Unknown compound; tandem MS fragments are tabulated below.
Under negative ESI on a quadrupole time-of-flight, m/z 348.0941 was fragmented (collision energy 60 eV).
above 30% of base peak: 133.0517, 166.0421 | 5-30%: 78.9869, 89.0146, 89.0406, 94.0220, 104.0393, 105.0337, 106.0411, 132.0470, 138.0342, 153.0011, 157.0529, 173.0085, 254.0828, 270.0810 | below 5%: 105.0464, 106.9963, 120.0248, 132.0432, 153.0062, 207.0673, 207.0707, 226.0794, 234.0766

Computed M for [M-H]-: 348.0941 + 1.0073 = 349.1014
84 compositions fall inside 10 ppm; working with C15H16FN5O2S (+1.4 ppm; RDBE 10).
Consistent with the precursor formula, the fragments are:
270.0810 C13H12N5S-, loss of C2H3FO2
254.0828 C13H9FN5-, loss of C2H6O2S
173.0085 C7H6FO2S-, loss of C8H9N5
153.0011 C7H5O2S-, loss of C8H10FN5
133.0517 C6H5N4-, loss of C9H10FNO2S
94.0220 C6H3F-, loss of C9H12N5O2S
78.9869 CH3O2S-, loss of C14H12FN5
Q: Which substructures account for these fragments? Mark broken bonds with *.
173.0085 *c1ccc(S(C)(=O)=O)c(F)c1
153.0011 *c1ccc(S(C)(=O)=O)c(*)c1
133.0517 *c1ccc2nnc(C)n2n1
94.0220 *c1ccc(*)c(F)c1
Structure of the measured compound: N-[1-(3-fluoro-4-methanesulfonylphenyl)ethyl]-3-methyl-[1,2,4]triazolo[4,3-b]pyridazin-6-amine, C15H16FN5O2S, c1cc(S(C)(=O)=O)c(F)cc1C(C)Nc1ccc2nnc(C)n2n1.
